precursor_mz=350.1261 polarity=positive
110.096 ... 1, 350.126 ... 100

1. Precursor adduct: [M+H]+
2. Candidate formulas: C12H25F2NO4S2 (-1.4 ppm), C17H20ClN3O3 (-1.4 ppm), C14H23NO7S (-2.0 ppm); 38 CHNOPSFCl formulas within 5 ppm
3. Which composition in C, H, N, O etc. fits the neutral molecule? C17H20ClN3O3
4. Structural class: Organoheterocyclic compounds > Benzoxazines > Benzoxazinones
5. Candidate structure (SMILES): CN1C(=O)COc2c(C(=O)NC3CN4CCC3CC4)cc(Cl)cc21
6. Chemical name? Azasetron
7. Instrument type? Orbitrap ID-X
8. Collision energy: NCE 20%
